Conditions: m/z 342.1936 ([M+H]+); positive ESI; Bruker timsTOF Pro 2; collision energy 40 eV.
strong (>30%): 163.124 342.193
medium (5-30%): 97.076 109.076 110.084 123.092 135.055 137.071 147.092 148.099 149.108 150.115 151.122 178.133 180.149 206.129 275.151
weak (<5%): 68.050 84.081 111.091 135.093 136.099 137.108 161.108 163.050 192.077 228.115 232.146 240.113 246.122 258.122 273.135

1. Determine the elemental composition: C18H23N5O2
2. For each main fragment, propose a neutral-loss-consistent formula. 206.129 C11H16N3O+; 163.124 C10H15N2+; 150.115 C9H14N2+
3. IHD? 10
4. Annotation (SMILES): Cc1nc(C2CCCN(C(=O)c3cc(=O)[nH]c(C4CC4)n3)C2)[nH]c1C
